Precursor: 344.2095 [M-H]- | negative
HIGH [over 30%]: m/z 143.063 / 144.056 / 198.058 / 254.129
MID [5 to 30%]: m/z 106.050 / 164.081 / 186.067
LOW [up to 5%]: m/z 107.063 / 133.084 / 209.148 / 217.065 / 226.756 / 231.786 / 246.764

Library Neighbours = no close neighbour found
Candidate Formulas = C9H29FN9O2P (+0.6 ppm), C18H27N5O2 (+0.9 ppm), C15H28FN5O3 (-2.4 ppm), C17H31NO6 (+4.7 ppm); 18 CHNOPSFCl formulas within 10 ppm
Formula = C18H27N5O2
Smiles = CC(C)N(CC(C)(C)O)C(=O)NC(C)c1cccc(-n2cncn2)c1
Name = 3-(2-hydroxy-2-methylpropyl)-3-(propan-2-yl)-1-{1-[3-(1H-1,2,4-triazol-1-yl)phenyl]ethyl}urea
Instrument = Bruker timsTOF Pro 2
Collision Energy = 40 eV
Ccs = 194.9
